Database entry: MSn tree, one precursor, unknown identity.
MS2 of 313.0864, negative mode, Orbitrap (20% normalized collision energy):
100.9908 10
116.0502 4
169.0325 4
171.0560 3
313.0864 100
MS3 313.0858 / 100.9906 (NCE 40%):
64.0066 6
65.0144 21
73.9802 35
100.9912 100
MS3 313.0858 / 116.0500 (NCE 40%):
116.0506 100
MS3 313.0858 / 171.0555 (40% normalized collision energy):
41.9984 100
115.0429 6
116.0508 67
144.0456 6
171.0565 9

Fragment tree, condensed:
C16H14ClN4O-, minus C13H12N2O gives C3H2ClN2-
C16H14ClN4O-, minus C8H8ClN3O gives C8H6N-
C16H14ClN4O-, minus C6H7ClN2 gives C10H7N2O-
ADDUCT: [M-H]-
FORMULA: C16H15ClN4O
NAME: 2-{3-[(4-chloro-1H-pyrazol-1-yl)methyl]azetidine-1-carbonyl}-1H-indole
SMILES: O=C(c1cc2ccccc2[nH]1)N1CC(Cn2cc(Cl)cn2)C1
